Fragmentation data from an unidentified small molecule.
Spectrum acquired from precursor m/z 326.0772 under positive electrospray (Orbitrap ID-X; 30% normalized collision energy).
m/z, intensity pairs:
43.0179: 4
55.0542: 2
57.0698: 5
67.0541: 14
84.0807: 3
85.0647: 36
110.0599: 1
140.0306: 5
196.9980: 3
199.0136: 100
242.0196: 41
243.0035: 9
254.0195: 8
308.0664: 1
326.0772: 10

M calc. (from [M+H]+): 326.0772 - 1.0073 = 325.0699 Da
Considering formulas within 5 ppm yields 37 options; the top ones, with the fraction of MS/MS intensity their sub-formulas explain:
C16H11N3O5 +0.2 ppm, 100%
C14H13F2N3O2S +0.8 ppm, 100%
C13H15ClF3NO3 +2.1 ppm, 100%
Equal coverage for C14H13F2N3O2S and C16H11N3O5 in the MS/MS; the formula we report is C14H13F2N3O2S (+0.8 ppm, RDBE 9).
Sub-formulas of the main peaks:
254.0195 C10H6F2N3OS+, loss of C4H8O
242.0196 C9H6F2N3OS+, loss of C5H8O
199.0136 C8H5F2N2S+, loss of C6H9NO2
85.0647 C5H9O+, loss of C9H5F2N3OS
67.0541 C5H7+, loss of C9H7F2N3O2S
Interpreted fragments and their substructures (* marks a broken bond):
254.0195 *CNC(=O)c1nnc(-c2c(F)cccc2F)s1
242.0196 *NC(=O)c1nnc(-c2c(F)cccc2F)s1
199.0136 *c1nnc(-c2c(F)cccc2F)s1
85.0647 *CC1CCCO1
All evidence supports C14H13F2N3O2S with the connectivity O=C(NCC1CCCO1)c1nnc(-c2c(F)cccc2F)s1.
Chiral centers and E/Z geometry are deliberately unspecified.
